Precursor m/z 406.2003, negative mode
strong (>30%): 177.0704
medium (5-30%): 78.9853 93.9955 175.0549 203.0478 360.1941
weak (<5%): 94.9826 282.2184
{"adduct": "[M+HCOO]-", "neutral_mass": "361.2035", "formula": "C16H31N3O4S", "smiles": "CC(C)CC1CC(NC(=O)NCC2CCN(S(C)(=O)=O)C2)CCO1", "instrument": "Bruker timsTOF Pro 2", "collision_energy": "40 eV", "ccs": "196.6"}
